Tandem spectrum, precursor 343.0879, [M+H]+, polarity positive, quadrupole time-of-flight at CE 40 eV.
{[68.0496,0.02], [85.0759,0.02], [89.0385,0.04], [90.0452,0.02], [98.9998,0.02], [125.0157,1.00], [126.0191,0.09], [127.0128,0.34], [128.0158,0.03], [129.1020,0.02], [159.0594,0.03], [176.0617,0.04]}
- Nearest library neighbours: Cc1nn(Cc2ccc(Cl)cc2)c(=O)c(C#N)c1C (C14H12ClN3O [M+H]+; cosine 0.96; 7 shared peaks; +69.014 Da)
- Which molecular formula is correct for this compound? C15H19ClN2O3S
- What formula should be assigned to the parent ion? C15H20ClN2O3S+
- Suggested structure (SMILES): CC(=O)N1CCN(C(=O)CS(=O)Cc2ccccc2Cl)CC1
- What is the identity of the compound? 1-(4-acetylpiperazin-1-yl)-2-[(2-chlorophenyl)methanesulfinyl]ethan-1-one
